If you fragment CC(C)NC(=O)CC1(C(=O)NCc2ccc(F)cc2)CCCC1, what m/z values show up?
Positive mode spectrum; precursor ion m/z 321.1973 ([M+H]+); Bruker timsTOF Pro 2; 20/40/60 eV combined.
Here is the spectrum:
big peaks, > 30 %: 109.0453 [C7H6F+]; 196.1340 [C11H18NO2+]; 262.1244 [C15H17FNO2+] | mid-size peaks, 5–30 %: 83.0295; 83.0859 [C6H11+]; 86.0603 [C4H8NO+]; 154.0867 [C8H12NO2+]; 168.1390 [C10H18NO+]
CCS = 181.7
